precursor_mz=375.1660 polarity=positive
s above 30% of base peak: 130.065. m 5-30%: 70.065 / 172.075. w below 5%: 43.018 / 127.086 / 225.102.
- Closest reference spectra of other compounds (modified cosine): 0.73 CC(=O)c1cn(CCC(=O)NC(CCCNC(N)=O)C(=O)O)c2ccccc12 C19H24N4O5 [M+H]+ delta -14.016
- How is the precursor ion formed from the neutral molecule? [M+H]+
- Provide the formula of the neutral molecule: C18H22N4O5
- Fragment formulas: 172.075 C11H10NO+; 130.065 C9H8N+; 70.065 C4H8N+
- Anyone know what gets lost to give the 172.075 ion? C7H13N3O4
- To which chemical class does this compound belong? Amino acids, peptides, and analogues
- Structure, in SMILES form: c1ccc2c(c1)c(C(C)=O)cn2CC(=O)NC(CCCNC(N)=O)C(=O)O
- MS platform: Orbitrap ID-X
- Energy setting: NCE 60
